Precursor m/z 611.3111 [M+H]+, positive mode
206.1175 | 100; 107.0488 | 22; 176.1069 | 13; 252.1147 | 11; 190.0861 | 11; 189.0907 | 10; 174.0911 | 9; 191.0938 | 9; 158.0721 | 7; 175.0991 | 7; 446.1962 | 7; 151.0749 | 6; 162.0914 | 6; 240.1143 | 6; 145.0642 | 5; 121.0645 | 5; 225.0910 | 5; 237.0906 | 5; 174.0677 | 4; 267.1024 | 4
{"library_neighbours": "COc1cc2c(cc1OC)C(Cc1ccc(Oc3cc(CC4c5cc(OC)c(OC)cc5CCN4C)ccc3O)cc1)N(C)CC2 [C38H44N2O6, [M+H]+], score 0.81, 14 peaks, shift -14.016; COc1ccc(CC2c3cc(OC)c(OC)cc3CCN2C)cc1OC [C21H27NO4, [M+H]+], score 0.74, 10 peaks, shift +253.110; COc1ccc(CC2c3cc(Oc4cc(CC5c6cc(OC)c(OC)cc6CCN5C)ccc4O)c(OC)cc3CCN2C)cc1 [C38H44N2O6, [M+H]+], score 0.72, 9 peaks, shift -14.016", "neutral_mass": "610.3043", "candidate_formulas": "C37H42N2O6 (-0.8 ppm), C28H48ClFN2O9 (+1.0 ppm), C27H52Cl2N6OS2 (+2.8 ppm), C33H44ClFN6S (+2.9 ppm), C32H54Cl2F2S2 (+4.3 ppm); 250 CHNOPSFCl formulas within 5 ppm", "formula": "C37H42N2O6", "rdbe": "18", "class": "Organoheterocyclic compounds > Isoquinolines and derivatives > Benzylisoquinolines", "smiles": "COc1cc2c(cc1OC)C(Cc1ccc(O)c(Oc3cc4c(cc3OC)CCN(C)C4Cc3ccc(O)cc3)c1)N(C)CC2", "name": "Liensinine", "instrument": "Orbitrap ID-X", "collision_energy": "NCE 60%"}
